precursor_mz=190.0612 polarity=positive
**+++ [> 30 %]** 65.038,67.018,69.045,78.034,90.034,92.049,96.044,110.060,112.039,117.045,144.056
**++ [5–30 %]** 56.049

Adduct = [M+H]+
Candidate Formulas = C9H7N3O2 (+0.5 ppm), C6H11ClF3N (+3.8 ppm), C4H10F3N3S (-4.4 ppm)
Formula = C9H7N3O2
Fragments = 144.056 C8H6N3+; 96.044 C5H6NO+; 90.034 C6H4N+; 78.034 C5H4N+; 69.045 C3H5N2+
Rdbe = 8
Instrument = Orbitrap ID-X
Collision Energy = 60% (normalized)
